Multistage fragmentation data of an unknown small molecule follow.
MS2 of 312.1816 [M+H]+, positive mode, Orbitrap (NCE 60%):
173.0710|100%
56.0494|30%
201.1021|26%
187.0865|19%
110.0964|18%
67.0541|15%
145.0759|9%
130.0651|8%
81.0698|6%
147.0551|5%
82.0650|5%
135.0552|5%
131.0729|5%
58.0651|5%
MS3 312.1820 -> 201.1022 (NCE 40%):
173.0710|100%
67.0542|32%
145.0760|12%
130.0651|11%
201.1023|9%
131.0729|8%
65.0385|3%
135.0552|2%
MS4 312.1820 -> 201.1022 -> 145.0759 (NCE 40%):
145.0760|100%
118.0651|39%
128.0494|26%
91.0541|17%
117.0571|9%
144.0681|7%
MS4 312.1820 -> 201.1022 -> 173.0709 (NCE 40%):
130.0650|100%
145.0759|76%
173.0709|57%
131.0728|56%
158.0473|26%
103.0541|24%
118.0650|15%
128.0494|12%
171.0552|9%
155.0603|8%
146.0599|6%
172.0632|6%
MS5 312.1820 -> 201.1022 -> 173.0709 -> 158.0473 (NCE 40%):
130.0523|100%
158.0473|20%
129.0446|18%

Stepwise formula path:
C17H22N5O+ -(C5H9N3)-> C12H13N2O+ -(C3H4O)-> C9H9N2+
C17H22N5O+ -(C5H9N3)-> C12H13N2O+ -(C2H4)-> C10H9N2O+ -(CH3)-> C9H6N2O+
Based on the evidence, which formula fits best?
C17H21N5O
Best-matching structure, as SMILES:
O=c1[nH]c2ccccc2n1C1CCN(CCn2cccn2)CC1
